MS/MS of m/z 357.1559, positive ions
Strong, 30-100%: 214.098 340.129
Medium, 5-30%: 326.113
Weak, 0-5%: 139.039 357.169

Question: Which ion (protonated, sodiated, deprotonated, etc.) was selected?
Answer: [M+NH4]+
Question: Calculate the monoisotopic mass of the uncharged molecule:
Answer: 339.1219
Question: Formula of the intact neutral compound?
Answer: C18H17N3O4
Question: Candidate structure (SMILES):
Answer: COC(=O)c1ccc(Cn2nc(C3CC3)n(-c3ccccc3)c2=O)o1
Question: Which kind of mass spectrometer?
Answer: Orbitrap ID-X
Question: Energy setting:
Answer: NCE 20%
